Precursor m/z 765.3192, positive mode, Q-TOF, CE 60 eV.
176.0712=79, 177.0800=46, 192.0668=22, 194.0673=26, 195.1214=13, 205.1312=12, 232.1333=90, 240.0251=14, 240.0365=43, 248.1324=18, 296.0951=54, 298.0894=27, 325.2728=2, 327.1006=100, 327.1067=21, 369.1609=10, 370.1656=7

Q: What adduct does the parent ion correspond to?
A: [2M+H]+
Q: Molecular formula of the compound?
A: C18H26N2O5S
Q: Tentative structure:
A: O1CCN(S(=O)(=O)c2ccc3c(c2)CCN3CC(=O)OC(C)(C)C)CC1
Q: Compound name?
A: tert-butyl 2-[5-(morpholine-4-sulfonyl)-2,3-dihydro-1H-indol-1-yl]acetate
